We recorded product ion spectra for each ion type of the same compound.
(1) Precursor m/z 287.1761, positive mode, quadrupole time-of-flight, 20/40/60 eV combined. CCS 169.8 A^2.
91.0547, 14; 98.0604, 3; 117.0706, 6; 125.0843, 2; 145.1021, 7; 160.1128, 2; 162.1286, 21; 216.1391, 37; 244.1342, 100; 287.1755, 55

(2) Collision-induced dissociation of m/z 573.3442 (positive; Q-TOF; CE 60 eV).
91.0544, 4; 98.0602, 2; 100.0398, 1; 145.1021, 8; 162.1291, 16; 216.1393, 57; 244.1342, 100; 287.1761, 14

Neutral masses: 286.1688 from 287.1761 as [M+H]+; 286.1685 from 573.3442 as [2M+H]+.
- Which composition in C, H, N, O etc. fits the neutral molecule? C17H22N2O2
- Exercise: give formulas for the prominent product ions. from the [2M+H]+ precursor, 287.1761 C17H23N2O2+, 244.1342 C15H18NO2+, 216.1393 C14H18NO+, 162.1291 C11H16N+, 145.1021 C11H13+
- Known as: 4-(3-benzylpyrrolidine-1-carbonyl)-1-methylpyrrolidin-2-one
- Enter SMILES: C1C(Cc2ccccc2)CCN1C(=O)C1CC(=O)N(C)C1
